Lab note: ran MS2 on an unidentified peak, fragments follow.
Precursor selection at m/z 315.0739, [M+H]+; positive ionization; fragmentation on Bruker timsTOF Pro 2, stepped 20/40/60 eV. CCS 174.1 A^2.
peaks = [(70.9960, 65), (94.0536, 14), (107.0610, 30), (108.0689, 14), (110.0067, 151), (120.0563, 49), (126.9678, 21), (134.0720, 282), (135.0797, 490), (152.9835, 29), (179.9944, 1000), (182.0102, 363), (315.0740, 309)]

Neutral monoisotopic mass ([M+H]+): 315.0739 - 1.0073 = 314.0666 Da
Entry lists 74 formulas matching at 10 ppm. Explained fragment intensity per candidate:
C12H15FN4OS2 -1.6 ppm, 97%
C9H13F3N4O3S +1.8 ppm, 96%
C15H14N4S2 +2.0 ppm, 97%
Tied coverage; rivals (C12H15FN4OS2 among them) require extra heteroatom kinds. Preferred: C15H14N4S2, +2.0 ppm, RDBE 11.
Peak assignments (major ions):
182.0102 C8H8NS2+, loss of C7H7N3
179.9944 C8H6NS2+, loss of C7H9N3
135.0797 C7H9N3+, loss of C8H6NS2
134.0720 C7H8N3+, loss of C8H7NS2
110.0067 C5H4NS+, loss of C10H11N3S
Our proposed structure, c1ncc2c(n1)CN(Cc1csc(-c3ccsc3)n1)CC2, matches the formula C15H14N4S2.
